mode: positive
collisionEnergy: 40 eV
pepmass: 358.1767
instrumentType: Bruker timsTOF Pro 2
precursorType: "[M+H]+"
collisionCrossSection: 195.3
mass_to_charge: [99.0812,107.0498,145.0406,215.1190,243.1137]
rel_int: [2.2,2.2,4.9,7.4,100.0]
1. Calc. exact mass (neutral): 357.1689
2. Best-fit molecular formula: C19H23N3O4
3. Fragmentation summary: 243.1137 C14H15N2O2+; 215.1190 C13H15N2O+; 145.0406 C8H5N2O+
4. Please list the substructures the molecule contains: carboxylic acid, amide, benzene ring, pyrrolidine
5. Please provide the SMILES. CC(C)(C)Cc1nc(-c2cccc(C(=O)N3CCCC3C(=O)O)c2)no1
